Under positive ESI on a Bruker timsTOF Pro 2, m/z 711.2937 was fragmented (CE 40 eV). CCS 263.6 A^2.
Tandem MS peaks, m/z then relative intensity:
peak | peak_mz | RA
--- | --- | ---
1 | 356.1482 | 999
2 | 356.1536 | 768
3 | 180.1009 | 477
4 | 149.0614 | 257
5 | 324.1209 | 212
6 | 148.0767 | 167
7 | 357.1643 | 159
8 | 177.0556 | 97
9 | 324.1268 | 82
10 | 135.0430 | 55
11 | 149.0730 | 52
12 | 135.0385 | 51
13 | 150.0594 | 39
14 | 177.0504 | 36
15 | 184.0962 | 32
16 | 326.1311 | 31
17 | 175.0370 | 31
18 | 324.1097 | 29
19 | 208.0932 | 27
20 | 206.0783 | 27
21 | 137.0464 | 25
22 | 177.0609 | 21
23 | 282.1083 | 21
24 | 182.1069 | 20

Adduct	[2M+H]+
Neutral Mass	355.1420
Precursor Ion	C40H43N2O10+
Fragments	356.1482 C20H22NO5+, 177.0556 C10H9O3+, 149.0614 C9H9O2+, 148.0767 C9H10NO+, 135.0430 C8H7O2+
Diagnostic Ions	135.0430 = methylenedioxybenzyl or methoxybenzoyl
Formula	C20H21NO5
Rdbe	11
Groups	ester; amide; methoxy; benzene ring
Smiles	COC(=O)c1ccc(CN(C)C(=O)CCc2ccc3c(c2)OCO3)cc1
